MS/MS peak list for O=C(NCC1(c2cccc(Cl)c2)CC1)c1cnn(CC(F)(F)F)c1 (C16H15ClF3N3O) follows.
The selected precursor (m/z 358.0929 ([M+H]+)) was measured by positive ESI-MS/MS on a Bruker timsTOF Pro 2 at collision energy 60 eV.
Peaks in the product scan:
| m/z | rel. int. |
|---|---|
| 80.0368 | 7 |
| 83.0105 | 3 |
| 102.0464 | 4 |
| 107.0243 | 5 |
| 108.0324 | 9 |
| 110.0217 | 6 |
| 115.0547 | 10 |
| 125.0160 | 10 |
| 127.0546 | 3 |
| 128.0623 | 7 |
| 129.0702 | 13 |
| 130.0778 | 12 |
| 137.0158 | 3 |
| 157.0215 | 17 |
| 177.0279 | 100 |
